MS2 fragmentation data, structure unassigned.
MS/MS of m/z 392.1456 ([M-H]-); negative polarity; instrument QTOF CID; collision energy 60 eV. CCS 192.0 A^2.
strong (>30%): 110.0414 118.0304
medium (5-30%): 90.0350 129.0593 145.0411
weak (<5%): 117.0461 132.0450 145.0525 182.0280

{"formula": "C19H24FN3O3S", "name": "2-{[3-(diethylsulfamoyl)-4-methylphenyl]amino}-N-(2-fluorophenyl)acetamide", "smiles": "CCN(CC)S(=O)(=O)c1cc(NCC(=O)Nc2ccccc2F)ccc1C"}
